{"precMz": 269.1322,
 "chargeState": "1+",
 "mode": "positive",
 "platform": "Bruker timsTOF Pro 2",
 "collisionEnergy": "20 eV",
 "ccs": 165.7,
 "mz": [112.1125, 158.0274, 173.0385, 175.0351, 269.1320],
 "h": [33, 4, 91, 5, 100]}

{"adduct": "[M+H]+", "precursor_ion": "C13H21N2O2S+", "formula": "C13H20N2O2S", "smiles": "CCC1CCCC1NS(=O)(=O)c1ccc(C)nc1"}
